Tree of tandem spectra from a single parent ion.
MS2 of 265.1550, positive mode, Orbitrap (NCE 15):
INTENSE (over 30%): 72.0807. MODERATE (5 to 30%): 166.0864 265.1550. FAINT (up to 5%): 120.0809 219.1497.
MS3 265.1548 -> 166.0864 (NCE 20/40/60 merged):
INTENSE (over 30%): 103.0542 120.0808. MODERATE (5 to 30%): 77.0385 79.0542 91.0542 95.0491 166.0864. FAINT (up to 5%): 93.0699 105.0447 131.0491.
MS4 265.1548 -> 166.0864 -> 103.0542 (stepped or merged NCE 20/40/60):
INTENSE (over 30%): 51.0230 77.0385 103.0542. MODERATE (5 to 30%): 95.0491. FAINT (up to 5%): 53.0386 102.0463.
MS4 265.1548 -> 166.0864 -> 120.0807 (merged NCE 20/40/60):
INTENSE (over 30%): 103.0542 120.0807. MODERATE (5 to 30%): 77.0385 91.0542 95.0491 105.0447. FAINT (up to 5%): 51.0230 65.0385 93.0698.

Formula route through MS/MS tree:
C14H21N2O3+ -(C5H9NO)-> C9H12NO2+ -(CH5NO2)-> C8H7+
C14H21N2O3+ -(C5H9NO)-> C9H12NO2+ -(CH2O2)-> C8H10N+
ADDUCT: [M+H]+
FORMULA: C14H20N2O3
CLASS: Amino acids, peptides, and analogues
SMILES: CC(C)C(N)C(=O)NC(Cc1ccccc1)C(=O)O
NAME: H-val-phe-oh
